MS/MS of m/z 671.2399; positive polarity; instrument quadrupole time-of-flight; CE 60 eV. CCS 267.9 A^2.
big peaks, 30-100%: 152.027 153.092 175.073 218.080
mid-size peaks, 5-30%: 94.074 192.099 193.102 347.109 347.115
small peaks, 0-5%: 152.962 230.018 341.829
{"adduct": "[2M+Na]+", "formula": "C14H20N4O3S", "groups": "methoxy; urea; furan", "smiles": "CCc1ccc(C(COC)NC(=O)Nc2nnc(CC)s2)o1"}
